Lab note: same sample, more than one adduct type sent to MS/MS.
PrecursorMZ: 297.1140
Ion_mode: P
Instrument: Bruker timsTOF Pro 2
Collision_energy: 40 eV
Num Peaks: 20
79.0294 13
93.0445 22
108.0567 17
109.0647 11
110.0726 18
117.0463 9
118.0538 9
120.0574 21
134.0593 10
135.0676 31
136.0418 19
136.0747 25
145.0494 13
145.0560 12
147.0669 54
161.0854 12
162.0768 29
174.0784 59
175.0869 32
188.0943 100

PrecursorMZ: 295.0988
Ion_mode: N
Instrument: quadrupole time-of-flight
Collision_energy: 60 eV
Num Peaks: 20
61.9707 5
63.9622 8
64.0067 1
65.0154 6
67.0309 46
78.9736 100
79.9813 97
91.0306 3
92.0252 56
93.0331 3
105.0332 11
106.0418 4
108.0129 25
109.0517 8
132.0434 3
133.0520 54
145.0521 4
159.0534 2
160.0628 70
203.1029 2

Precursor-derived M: 296.1067 from 297.1140 as [M+H]+; 296.1061 from 295.0988 as [M-H]-.
formula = C11H16N6O2S
fragments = from the [M-H]- precursor, 160.0628 C7H6N5-; 133.0520 C6H5N4-; 92.0252 C4H2N3-; 79.9813 H2NO2S-; 78.9736 HNO2S-
smiles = CCS(=O)(=O)NCCNc1cncc(-n2cccn2)n1
name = N-(2-{[6-(1H-pyrazol-1-yl)pyrazin-2-yl]amino}ethyl)ethane-1-sulfonamide
